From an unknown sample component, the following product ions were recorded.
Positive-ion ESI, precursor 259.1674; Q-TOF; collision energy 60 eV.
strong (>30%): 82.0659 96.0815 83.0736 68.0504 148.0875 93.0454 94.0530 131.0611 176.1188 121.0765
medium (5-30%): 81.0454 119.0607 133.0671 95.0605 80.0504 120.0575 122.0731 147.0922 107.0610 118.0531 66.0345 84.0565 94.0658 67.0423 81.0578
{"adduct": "[M+H]+", "formula": "C13H18N6", "smiles": "c1(CN2CCCCC2c2n[nH]c(C)n2)ncccn1"}
